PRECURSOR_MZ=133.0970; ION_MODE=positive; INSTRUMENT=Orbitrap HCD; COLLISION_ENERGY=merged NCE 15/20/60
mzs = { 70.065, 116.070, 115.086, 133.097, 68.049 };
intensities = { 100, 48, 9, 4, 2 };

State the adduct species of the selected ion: [M+H]+. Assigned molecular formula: C5H12N2O2. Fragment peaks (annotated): 116.070 C5H10NO2+; 115.086 C5H11N2O+; 70.065 C4H8N+. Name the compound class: Organic acids and derivatives > Carboxylic acids and derivatives > Amino acids, peptides, and analogues. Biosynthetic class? Amino acids and Peptides / Small peptides / Aminoacids. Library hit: D-ornithine. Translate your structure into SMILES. NCCCC(N)C(=O)O. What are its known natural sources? Caenorhabditis elegans, Homo sapiens, Saccharomyces cerevisiae, Pinus ponderosa and others.
